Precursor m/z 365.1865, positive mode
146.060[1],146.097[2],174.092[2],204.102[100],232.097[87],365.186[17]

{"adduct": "[M+H]+", "formula": "C22H24N2O3", "fragments": "232.097 C13H14NO3+; 204.102 C12H14NO2+", "smiles": "O=C(COCC(=O)N1CCCc2ccccc21)N1CCCc2ccccc21", "instrument": "Bruker timsTOF Pro 2", "collision_energy": "20 eV", "ccs": "192.2"}
